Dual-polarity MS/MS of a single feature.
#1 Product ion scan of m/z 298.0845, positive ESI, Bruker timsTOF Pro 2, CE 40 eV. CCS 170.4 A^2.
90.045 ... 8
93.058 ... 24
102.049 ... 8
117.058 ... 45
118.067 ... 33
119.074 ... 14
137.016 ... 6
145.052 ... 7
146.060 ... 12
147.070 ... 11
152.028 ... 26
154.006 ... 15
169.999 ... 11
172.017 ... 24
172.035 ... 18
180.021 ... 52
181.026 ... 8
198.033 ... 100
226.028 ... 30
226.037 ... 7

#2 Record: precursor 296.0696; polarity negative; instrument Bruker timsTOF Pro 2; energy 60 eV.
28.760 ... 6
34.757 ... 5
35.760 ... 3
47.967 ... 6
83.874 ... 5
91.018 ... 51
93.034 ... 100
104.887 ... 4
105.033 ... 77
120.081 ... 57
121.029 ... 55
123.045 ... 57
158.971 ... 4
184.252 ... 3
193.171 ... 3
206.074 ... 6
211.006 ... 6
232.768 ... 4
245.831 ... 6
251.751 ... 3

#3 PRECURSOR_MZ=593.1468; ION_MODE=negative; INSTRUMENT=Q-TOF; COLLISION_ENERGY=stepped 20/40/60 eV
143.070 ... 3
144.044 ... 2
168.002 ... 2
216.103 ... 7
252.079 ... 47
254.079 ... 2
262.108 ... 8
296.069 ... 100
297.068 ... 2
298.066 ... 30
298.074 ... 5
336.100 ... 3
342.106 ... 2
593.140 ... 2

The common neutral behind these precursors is 297.0772 from 298.0845 as [M+H]+; 297.0769 from 296.0696 as [M-H]-; 297.0770 from 593.1468 as [2M-H]-.
FORMULA: C14H16ClNO4
FRAGMENTS: from the [M+H]+ precursor, 226.028 C10H9ClNO3+, 198.033 C9H9ClNO2+, 180.021 C9H7ClNO+, 152.028 C8H7ClN+, 93.058 C6H7N+
SMILES: CC(OCC1CC1)C(=O)Nc1ccc(Cl)c(C(=O)O)c1
